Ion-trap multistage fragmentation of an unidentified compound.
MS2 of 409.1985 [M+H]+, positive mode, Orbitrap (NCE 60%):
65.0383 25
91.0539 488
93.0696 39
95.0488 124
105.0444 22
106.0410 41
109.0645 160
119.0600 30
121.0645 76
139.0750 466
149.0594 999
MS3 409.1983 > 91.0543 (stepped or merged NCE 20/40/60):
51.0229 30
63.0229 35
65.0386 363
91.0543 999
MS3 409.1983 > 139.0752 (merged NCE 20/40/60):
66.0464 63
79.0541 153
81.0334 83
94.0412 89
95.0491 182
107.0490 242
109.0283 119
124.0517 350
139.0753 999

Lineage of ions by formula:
C21H25N6O3+ -(C14H18N6O3)-> C7H7+
Formula: C21H24N6O3
Smiles: c1(C(=O)N2CCN(C(=O)c3ccc(C)c(OC)c3)CC2)nc2nc(C)cc(C)n2n1
Name: 1-{5,7-dimethyl-[1,2,4]triazolo[1,5-a]pyrimidine-2-carbonyl}-4-(3-methoxy-4-methylbenzoyl)piperazine
